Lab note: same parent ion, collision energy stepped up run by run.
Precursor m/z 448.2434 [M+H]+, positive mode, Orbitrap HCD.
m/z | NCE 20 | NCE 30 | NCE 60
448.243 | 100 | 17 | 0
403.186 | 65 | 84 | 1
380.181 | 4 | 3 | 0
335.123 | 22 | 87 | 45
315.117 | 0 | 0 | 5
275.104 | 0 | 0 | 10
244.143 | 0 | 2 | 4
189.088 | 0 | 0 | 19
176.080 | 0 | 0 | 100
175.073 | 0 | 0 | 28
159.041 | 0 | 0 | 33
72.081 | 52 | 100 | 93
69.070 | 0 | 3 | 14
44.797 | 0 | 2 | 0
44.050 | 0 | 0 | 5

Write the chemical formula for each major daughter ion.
403.186 C20H22F3N6+; 335.123 C15H14F3N6+; 72.081 C4H10N+; 69.070 C5H9+
Proposed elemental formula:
C22H28F3N7
Proposed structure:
CC(C1CC1)n1cnc2c(NCc3cccc(C(F)(F)F)c3)nc(NCCN(C)C)nc21
